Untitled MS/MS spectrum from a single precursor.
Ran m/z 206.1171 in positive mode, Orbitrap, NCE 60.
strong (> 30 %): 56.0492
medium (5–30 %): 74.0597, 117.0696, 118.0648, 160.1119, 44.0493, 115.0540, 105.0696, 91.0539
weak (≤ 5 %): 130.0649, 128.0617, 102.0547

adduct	[M+H]+
formula	C12H15NO2
smiles	CC(C(=O)O)N1CCc2ccccc2C1
